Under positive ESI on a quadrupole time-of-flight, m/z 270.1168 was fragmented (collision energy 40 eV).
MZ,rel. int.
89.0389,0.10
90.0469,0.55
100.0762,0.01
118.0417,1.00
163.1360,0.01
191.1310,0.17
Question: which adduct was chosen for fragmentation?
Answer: [M+H]+
Question: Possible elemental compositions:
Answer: C10H20FNO4S (-0.7 ppm), C13H19NO3S (+3.6 ppm), C10H18ClF2N3O (-4.2 ppm), C14H12FN5 (+6.9 ppm); 17 CHNOPSFCl formulas within 10 ppm
Question: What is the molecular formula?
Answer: C13H19NO3S
Question: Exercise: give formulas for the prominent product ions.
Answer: 191.1310 C12H17NO+, 118.0417 C8H6O+, 90.0469 C7H6+
Question: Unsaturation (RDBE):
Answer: 5
Question: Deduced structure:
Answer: CCN(CC)C(=O)c1ccc(CS(C)(=O)=O)cc1
